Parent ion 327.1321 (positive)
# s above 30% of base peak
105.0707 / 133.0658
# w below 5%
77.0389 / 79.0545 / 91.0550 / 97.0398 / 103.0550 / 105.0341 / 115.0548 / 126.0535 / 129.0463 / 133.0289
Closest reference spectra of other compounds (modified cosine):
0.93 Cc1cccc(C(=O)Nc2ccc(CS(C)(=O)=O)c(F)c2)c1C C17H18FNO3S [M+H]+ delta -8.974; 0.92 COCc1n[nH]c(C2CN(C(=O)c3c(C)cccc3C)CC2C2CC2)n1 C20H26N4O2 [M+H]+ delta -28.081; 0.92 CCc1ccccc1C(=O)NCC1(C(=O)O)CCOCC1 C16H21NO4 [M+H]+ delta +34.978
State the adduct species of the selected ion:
[M+H]+
Candidate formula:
C16H17F3N2O2
Can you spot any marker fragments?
77.0389 = phenyl
Detected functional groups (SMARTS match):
amide, nitrile, benzene ring, trifluoromethyl
Structure, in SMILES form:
C1(C(=O)N(CCC#N)CCC(F)(F)F)CCOc2ccccc21
Instrument:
Bruker timsTOF Pro 2
Energy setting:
40 eV
CCS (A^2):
165.7
